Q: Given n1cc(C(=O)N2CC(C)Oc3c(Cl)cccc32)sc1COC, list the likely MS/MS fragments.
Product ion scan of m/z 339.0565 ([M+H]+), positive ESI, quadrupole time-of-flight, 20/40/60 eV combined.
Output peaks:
220.053 : 16
221.012 : 7
238.010 : 10
243.023 : 8
245.012 : 11
261.043 : 12
266.002 : 15
267.004 : 10
272.062 : 8
274.051 : 10
307.031 : 100
339.057 : 16
